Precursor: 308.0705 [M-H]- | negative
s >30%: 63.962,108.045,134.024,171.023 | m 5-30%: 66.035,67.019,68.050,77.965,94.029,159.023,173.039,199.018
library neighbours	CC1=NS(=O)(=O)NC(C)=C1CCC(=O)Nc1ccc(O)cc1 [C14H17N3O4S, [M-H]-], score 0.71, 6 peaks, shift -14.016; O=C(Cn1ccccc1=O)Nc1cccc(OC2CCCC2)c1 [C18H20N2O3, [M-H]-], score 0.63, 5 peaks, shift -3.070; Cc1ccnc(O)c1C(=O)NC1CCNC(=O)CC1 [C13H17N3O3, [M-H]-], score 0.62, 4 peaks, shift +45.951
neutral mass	309.0783
formula	C13H15N3O4S
precursor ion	C13H14N3O4S-
smiles	CC1=NS(=O)(=O)NC(C)=C1CC(=O)Nc1cccc(O)c1
instrument	Orbitrap ID-X
collision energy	60% (normalized)
